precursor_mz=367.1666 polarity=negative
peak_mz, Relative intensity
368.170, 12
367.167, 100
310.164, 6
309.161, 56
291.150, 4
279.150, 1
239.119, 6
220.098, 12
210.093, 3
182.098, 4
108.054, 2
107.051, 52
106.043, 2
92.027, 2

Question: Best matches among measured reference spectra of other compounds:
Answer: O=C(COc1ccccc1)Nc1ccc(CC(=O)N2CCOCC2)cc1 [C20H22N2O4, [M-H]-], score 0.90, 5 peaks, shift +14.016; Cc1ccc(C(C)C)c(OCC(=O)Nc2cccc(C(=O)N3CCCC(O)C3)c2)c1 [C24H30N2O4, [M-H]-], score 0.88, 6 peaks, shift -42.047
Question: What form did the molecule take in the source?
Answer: [M-H]-
Question: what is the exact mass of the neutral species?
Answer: 368.1736
Question: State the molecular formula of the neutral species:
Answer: C21H24N2O4
Question: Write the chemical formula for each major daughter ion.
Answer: 309.161 C19H21N2O2-, 291.150 C19H19N2O-, 239.119 C15H15N2O-, 182.098 C13H12N-, 107.051 C7H7O-
Question: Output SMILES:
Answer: C(=O)(COc1cccc(C)c1)Nc1cccc(C(=O)N2CCCC(O)C2)c1
Question: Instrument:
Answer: Bruker timsTOF Pro 2
Question: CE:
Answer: 20/40/60 eV combined
Question: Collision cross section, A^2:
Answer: 189.0
